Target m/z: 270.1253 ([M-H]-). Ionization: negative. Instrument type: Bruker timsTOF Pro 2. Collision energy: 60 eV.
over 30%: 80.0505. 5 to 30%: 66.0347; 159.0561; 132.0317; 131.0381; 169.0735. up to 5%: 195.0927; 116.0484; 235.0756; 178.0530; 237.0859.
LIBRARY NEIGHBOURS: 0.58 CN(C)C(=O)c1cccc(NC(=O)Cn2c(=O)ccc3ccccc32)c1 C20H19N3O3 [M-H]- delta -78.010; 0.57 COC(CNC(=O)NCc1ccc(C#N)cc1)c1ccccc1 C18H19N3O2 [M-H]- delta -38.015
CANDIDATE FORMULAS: C15H17N3O2 (+1.8 ppm), C10H18ClN7 (+5.0 ppm), C9H19F2N3O4 (-6.6 ppm), C7H22ClN7S (-7.4 ppm); 19 CHNOPSFCl formulas within 10 ppm
FORMULA: C15H17N3O2
FRAGMENTS: 195.0927 C13H11N2-, 159.0561 C9H7N2O-, 131.0381 C8H5NO-, 80.0505 C5H6N-, 66.0347 C4H4N-
SMILES: CNC(=O)c1cc(C)ccc1NC(=O)c1cccn1C
NAME: 1-methyl-N-[4-methyl-2-(methylcarbamoyl)phenyl]-1H-pyrrole-2-carboxamide
